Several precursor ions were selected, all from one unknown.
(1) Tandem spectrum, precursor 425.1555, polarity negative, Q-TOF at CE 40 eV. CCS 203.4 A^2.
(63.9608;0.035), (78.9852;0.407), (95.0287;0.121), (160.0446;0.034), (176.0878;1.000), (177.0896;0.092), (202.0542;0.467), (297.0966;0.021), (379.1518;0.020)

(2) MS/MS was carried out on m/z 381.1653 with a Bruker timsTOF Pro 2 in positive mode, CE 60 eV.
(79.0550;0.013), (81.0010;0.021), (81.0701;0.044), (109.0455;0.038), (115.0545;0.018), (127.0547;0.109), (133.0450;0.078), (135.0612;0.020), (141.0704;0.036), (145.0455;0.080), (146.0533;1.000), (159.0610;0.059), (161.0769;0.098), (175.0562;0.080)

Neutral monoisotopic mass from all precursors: 380.1573 from 425.1555 as [M+HCOO]-, 380.1580 from 381.1653 as [M+H]+.
Question: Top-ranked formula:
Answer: C19H25FN2O3S
Question: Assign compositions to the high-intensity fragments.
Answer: from the [M+H]+ precursor, 175.0562 C11H8FO+, 161.0769 C11H10F+, 146.0533 C10H7F+, 145.0455 C10H6F+, 127.0547 C10H7+
Question: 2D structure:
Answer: CS(=O)(=O)C1CCC(NC(=O)N2CC=C(c3ccc(F)cc3)CC2)CC1
